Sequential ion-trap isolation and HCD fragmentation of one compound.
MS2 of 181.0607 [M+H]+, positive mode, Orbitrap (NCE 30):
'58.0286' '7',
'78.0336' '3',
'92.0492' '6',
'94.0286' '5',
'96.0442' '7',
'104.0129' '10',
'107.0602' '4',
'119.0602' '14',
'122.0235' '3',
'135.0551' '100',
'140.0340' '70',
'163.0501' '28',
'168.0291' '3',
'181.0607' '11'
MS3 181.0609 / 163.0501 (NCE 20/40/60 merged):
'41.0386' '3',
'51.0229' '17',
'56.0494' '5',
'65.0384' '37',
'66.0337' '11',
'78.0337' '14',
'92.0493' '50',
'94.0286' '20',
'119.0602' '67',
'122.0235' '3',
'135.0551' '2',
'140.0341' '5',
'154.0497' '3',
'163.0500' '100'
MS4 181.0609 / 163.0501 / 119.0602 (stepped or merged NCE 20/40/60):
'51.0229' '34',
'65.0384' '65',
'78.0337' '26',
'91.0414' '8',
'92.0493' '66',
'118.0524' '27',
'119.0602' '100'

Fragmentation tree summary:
C8H9N2O3+, minus H2O gives C8H7N2O2+, minus CO2 gives C7H7N2+
Q: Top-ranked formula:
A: C8H8N2O3
Q: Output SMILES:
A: CNC(=O)c1cccc(C(=O)O)n1
